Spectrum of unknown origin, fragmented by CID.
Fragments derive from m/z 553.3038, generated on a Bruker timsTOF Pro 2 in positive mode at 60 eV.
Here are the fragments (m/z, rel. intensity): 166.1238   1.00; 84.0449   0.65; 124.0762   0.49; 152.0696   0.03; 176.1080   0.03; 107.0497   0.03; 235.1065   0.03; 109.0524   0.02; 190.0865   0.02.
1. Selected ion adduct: [2M+H]+
2. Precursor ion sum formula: C30H41N4O6+
3. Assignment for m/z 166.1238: C10H16NO+
4. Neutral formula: C15H20N2O3
5. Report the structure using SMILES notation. Cc1cc(NC(=O)C2CCC(=O)N2)ccc1OC(C)C
